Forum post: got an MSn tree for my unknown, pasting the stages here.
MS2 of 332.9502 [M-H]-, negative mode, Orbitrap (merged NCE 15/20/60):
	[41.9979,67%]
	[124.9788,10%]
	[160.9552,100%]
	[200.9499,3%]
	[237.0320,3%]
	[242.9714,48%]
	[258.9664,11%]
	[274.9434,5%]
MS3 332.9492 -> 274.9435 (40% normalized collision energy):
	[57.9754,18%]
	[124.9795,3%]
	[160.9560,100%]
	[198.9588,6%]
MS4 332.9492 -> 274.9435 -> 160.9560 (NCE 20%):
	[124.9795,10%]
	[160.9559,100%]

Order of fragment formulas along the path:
C11H7Cl2N2O4S- -(C2H2O2)-> C9H5Cl2N2O2S- -(C3H2N2OS)-> C6H3Cl2O-
Elemental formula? C11H8Cl2N2O4S
Propose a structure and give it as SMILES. c1cc(Cl)cc(Cl)c1OCc1nnc(SCC(=O)O)o1
